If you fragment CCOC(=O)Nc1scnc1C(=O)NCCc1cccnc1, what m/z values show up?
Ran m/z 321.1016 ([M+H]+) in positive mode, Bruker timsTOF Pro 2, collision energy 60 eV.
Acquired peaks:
M/Z|Intensity
152.9758|100
124.9808|62
106.0656|50
69.9751|41
96.9859|14
81.0090|13
126.9964|12
94.0655|11
93.0578|10
78.0342|8
77.0391|5
123.0922|4
99.9855|3
79.0549|3
99.0018|3
71.9911|2
170.9866|2
